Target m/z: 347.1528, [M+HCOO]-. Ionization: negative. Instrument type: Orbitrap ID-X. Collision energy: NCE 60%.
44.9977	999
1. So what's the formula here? C16H19FN4O
2. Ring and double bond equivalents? 9
3. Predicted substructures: amide; benzene ring; aryl fluoride
4. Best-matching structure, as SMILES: C(CC(=O)N1CC(Cn2ccnn2)C1)c1ccc(F)c(C)c1
